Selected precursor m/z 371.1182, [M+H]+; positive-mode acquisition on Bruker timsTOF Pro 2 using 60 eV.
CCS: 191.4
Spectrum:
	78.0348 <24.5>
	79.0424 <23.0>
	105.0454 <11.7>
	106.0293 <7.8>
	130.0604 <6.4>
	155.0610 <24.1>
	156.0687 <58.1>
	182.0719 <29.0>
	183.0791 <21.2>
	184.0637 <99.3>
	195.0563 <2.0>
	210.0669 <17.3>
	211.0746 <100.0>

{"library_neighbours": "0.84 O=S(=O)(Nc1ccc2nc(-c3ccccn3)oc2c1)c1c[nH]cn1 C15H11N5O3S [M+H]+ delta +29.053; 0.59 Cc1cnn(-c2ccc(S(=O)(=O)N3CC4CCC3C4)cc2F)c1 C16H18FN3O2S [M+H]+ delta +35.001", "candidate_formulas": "C18H18N4O3S (+2.6 ppm), C14H23FO8S (+3.1 ppm), C18H15FN4O4 (+8.6 ppm); 124 CHNOPSFCl formulas within 10 ppm", "formula": "C18H18N4O3S", "precursor_ion": "C18H19N4O3S+", "fragments": "210.0669 C12H8N3O+; 182.0719 C11H8N3+; 105.0454 C6H5N2+; 79.0424 C5H5N+; 78.0348 C5H4N+", "name": "3-cyano-3,3-dimethyl-N-[2-(pyridin-2-yl)-1,3-benzoxazol-6-yl]propane-1-sulfonamide", "smiles": "CC(C)(C#N)CCS(=O)(=O)Nc1ccc2nc(-c3ccccn3)oc2c1"}
